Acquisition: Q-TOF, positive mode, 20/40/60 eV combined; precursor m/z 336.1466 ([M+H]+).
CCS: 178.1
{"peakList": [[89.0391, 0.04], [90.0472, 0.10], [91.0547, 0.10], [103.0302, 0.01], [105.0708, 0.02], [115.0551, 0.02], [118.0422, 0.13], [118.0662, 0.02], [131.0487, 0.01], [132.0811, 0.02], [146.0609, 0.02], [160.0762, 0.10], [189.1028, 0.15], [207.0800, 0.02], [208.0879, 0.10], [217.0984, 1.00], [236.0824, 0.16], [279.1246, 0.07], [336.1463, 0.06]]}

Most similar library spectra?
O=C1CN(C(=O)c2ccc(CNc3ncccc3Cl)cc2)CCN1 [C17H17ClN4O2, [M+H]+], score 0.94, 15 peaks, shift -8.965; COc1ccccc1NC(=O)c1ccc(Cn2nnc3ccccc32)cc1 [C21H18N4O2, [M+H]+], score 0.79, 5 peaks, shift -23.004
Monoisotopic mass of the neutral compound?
335.1382
Candidate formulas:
C14H25NO6S (-2.8 ppm), C18H17N5O2 (+3.3 ppm), C18H25NOS2 (+4.7 ppm), C8H23F2N7OS2 (+5.9 ppm), C13H17F4N5O (+7.2 ppm); 47 CHNOPSFCl formulas within 10 ppm
From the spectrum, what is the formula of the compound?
C18H17N5O2
Assigned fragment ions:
236.0824 C14H10N3O+; 217.0984 C12H13N2O2+; 189.1028 C11H13N2O+; 160.0762 C10H10NO+; 90.0472 C7H6+
Library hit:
2-({[4-(3-oxopiperazine-1-carbonyl)phenyl]methyl}amino)pyridine-3-carbonitrile
Can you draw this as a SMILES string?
N#Cc1cccnc1NCc1ccc(C(=O)N2CCNC(=O)C2)cc1
